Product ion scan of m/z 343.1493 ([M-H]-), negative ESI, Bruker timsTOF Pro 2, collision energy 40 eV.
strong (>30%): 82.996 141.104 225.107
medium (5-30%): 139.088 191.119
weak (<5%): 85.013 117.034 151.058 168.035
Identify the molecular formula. C19H24N2O2S. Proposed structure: CC(C)CC(NC(=O)CNC(=O)Cc1ccccc1)c1cccs1.
